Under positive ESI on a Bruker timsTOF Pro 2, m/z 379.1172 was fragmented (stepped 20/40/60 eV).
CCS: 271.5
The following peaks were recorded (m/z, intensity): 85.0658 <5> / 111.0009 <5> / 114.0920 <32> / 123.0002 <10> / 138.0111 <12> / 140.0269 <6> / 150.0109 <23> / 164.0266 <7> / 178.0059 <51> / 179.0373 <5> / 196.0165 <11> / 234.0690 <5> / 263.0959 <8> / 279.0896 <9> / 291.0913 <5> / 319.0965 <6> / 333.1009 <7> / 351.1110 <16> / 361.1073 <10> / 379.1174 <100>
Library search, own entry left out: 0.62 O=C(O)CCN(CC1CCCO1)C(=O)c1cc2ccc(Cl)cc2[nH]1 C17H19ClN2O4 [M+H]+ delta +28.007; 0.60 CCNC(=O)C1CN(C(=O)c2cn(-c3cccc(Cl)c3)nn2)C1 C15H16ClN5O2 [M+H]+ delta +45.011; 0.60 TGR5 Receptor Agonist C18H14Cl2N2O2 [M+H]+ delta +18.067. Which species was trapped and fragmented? [M+H]+. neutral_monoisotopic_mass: 378.1095. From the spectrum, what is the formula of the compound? C17H19ClN4O4. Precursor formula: C17H20ClN4O4+. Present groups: carboxylic acid, amide, benzene ring, aryl chloride. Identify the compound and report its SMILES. C(=O)(O)CCN(CC1CCCO1)C(=O)c1cn(-c2ccccc2Cl)nn1.
